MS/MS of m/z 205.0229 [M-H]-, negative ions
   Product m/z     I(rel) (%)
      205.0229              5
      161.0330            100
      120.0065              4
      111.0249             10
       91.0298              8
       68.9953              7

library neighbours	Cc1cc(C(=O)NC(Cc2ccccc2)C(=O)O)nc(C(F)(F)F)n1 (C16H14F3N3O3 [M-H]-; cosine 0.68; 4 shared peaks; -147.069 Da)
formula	C7H5F3N2O2
groups	carboxylic acid; pyrimidine; trifluoromethyl
smiles	FC(F)(F)c1nc(C)cc(C(=O)O)n1
instrument	Orbitrap ID-X
collision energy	NCE 20
